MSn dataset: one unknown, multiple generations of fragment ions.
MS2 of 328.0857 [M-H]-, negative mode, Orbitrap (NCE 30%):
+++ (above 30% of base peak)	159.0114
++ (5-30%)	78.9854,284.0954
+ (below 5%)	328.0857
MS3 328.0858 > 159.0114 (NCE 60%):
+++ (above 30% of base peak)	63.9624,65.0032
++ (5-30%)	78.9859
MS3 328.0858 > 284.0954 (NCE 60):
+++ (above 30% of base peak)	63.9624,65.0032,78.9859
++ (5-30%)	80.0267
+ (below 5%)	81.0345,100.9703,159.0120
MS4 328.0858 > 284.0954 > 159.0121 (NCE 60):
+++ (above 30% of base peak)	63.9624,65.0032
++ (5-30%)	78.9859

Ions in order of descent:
C14H18NO6S- -(C8H11NO3)-> C6H7O3S-
C14H18NO6S- -(CO2)-> C13H18NO4S- -(C7H11NO)-> C6H7O3S-
Formula: C14H19NO6S
Smiles: Cc1oc(C(=O)N2CCCCC2CC(=O)O)cc1S(C)(=O)=O
